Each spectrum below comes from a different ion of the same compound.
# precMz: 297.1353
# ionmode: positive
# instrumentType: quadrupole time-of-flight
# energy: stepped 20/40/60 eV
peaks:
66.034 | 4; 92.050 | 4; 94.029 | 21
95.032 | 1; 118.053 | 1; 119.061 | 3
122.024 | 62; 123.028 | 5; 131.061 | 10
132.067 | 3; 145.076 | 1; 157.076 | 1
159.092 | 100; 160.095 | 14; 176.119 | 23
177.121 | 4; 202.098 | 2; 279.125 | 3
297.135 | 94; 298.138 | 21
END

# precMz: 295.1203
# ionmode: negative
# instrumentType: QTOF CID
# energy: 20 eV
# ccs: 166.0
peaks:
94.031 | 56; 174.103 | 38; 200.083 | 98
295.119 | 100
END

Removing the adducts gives 296.1280 from 297.1353 as [M+H]+; 296.1276 from 295.1203 as [M-H]-.
FORMULA	C16H16N4O2
FRAGMENTS	from the [M-H]- precursor, 200.083 C11H10N3O-; 174.103 C10H12N3-; 94.031 C5H4NO-
SMILES	O=C(NCCCc1nc2ccccc2[nH]1)c1ccc(O)nc1
